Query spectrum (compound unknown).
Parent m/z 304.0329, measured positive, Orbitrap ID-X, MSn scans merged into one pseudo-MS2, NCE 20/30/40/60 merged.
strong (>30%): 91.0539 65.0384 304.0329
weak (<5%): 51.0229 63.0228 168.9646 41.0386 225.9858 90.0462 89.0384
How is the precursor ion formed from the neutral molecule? [M+H]+
What's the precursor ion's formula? C15H15BrNO+
What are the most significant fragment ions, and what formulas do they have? 168.9646 C7H6Br+, 91.0539 C7H7+
What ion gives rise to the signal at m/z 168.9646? C7H6Br+
Which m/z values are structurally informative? 91.0539 = benzyl/tropylium
Elemental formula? C15H14BrNO
Calculate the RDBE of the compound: 9
Groups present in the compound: amide; benzene ring; aryl bromide
Deduced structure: O=C(Cc1ccccc1Br)NCc1ccccc1
Q: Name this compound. N-benzyl-2-(2-bromophenyl)acetamide
